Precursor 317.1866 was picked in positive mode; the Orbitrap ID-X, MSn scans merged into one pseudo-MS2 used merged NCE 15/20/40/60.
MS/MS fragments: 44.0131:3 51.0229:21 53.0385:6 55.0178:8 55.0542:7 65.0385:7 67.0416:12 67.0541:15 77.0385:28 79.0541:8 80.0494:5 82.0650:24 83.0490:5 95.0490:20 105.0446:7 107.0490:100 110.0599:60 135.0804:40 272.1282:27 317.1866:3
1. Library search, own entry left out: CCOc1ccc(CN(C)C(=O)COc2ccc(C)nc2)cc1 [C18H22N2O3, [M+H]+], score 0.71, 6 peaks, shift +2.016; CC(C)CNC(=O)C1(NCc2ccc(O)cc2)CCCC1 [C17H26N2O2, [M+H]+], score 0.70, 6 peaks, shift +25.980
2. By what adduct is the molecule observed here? [M+H]+
3. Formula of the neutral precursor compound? C18H24N2O3
4. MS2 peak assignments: 135.0804 C9H11O+; 110.0599 C6H8NO+; 107.0490 C7H7O+
5. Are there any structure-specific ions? 107.0490 = hydroxybenzyl; 77.0385 = phenyl
6. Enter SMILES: CCOc1ccc(CC(=O)NCC(c2ccco2)N(C)C)cc1
